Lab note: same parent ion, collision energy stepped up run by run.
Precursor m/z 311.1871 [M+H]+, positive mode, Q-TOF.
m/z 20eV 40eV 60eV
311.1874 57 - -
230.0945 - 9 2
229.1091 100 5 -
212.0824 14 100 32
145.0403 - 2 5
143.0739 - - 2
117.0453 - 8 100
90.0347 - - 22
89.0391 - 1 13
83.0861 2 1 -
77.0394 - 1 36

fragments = 229.1091 C12H13N4O+, 212.0824 C12H10N3O+, 90.0347 C6H4N+, 77.0394 C6H5+
formula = C18H22N4O
name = 5-cyclopropyl-N-(2,2-dimethylcyclobutyl)-1-phenyl-1H-1,2,4-triazole-3-carboxamide
smiles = CC1(C)CCC1NC(=O)c1nc(C2CC2)n(-c2ccccc2)n1
